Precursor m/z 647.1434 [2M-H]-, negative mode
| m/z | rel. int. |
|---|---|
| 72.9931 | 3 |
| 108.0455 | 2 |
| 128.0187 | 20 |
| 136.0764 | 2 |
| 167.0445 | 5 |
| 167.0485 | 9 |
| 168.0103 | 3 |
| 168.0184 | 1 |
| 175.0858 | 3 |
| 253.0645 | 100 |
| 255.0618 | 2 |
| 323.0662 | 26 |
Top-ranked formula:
C12H15F3N2O3S
Substructure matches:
amide, alcohol, pyrrolidine, thiazole, trifluoromethyl
Suggested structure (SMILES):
Cc1sc(=O)n(CC(=O)N2CCC(O)(C(F)(F)F)C2)c1C
Compound:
3-{2-[3-hydroxy-3-(trifluoromethyl)pyrrolidin-1-yl]-2-oxoethyl}-4,5-dimethyl-2,3-dihydro-1,3-thiazol-2-one
Instrument:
Bruker timsTOF Pro 2
Which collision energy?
stepped 20/40/60 eV
Collision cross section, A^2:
233.2
